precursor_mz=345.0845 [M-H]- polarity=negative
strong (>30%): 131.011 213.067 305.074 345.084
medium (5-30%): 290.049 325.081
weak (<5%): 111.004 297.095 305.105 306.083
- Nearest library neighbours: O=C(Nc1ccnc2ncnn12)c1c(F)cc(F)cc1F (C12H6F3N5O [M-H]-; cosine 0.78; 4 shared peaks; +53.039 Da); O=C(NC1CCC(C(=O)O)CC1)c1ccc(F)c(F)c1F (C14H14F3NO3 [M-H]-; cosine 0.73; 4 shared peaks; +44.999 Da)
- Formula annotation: C18H13F3N2O2
- Composition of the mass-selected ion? C18H12F3N2O2-
- Identify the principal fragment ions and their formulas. 325.081 C18H11F2N2O2-, 305.074 C18H10FN2O2-, 290.049 C17H7FN2O2-, 213.067 C12H9N2O2-, 131.011 C6H2F3-
- What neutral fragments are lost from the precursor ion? FH (hydrogen fluoride) to 325.081
- Index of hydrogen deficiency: 12
- What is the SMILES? Cn1c(=O)c(CNC(=O)c2ccc(F)c(F)c2F)cc2ccccc21
- MS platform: Bruker timsTOF Pro 2
- Collision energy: 20 eV
- Collision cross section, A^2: 180.6
